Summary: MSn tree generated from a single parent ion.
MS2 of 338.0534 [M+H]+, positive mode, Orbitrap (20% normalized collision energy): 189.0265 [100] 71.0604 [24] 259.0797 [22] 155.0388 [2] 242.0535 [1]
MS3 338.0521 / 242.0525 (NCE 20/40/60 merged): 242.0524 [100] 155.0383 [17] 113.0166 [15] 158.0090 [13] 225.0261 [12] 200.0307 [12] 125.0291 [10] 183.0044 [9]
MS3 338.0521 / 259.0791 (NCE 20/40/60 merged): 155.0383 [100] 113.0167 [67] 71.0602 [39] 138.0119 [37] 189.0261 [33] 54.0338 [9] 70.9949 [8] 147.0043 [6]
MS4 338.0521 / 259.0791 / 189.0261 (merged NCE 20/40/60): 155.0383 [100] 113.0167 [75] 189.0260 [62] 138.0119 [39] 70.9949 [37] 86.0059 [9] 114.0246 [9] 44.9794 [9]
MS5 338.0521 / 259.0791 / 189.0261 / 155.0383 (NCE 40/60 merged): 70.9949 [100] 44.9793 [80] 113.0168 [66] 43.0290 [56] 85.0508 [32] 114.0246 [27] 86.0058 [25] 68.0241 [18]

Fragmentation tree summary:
C8H16N7O2S3+, minus H4N2O2S gives C8H12N5S2+
C8H16N7O2S3+, minus HNO2S gives C8H15N6S2+, minus C3H6N2 gives C5H9N4S2+, minus H2S gives C5H7N4S+
FORMULA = C8H15N7O2S3
CLASS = Azoles / Thiazoles
NAME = famotidine
SMILES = c1(CSCCC(N)=NS(N)(=O)=O)csc(N=C(N)N)n1
